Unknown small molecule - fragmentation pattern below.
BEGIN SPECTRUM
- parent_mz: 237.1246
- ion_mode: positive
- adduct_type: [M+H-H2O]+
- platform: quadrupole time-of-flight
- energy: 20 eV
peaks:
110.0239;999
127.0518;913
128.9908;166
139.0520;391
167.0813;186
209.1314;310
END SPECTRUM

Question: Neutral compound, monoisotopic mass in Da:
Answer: 254.1267
Question: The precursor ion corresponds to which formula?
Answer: C12H17N2O3+
Question: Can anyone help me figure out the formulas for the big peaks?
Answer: 139.0520 C6H7N2O2+; 127.0518 C5H7N2O2+; 110.0239 C5H4NO2+
Question: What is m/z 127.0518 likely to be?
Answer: C5H7N2O2+
Question: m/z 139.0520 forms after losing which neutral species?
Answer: C6H10O
Question: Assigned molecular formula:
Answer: C12H18N2O4
Question: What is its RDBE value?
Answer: 5
Question: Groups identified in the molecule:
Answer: carboxylic acid, amide
Question: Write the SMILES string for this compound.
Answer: O=C(NCC(CC)(CC)C(=O)O)c1ocnc1C
